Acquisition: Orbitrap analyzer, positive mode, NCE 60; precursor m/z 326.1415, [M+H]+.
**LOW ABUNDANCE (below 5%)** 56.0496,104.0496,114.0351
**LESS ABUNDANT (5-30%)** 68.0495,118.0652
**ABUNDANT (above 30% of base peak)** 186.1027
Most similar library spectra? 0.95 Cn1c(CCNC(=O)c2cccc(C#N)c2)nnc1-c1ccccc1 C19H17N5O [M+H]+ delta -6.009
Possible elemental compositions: C17H16FN5O (+1.0 ppm), C10H24N5O3PS (+1.5 ppm), C16H23NO4S (-1.7 ppm); 17 CHNOPSFCl formulas within 5 ppm
What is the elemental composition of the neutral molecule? C17H16FN5O
Annotation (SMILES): Cn1c(CCNC(=O)c2ccc(F)cn2)nnc1-c1ccccc1
